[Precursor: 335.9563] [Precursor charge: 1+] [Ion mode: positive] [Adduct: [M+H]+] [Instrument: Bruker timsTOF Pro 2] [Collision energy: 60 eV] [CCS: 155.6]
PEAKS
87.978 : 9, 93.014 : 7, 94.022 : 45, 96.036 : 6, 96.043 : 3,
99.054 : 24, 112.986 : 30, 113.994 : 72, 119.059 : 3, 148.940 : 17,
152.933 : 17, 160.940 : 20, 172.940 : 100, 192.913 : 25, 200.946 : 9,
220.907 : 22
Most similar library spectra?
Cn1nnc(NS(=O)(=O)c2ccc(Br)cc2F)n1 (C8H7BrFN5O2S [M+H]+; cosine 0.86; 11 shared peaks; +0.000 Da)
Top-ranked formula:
C8H7BrFN5O2S
Which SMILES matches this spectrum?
c1(Br)cc(F)ccc1S(=O)(=O)Nc1nnn(C)n1
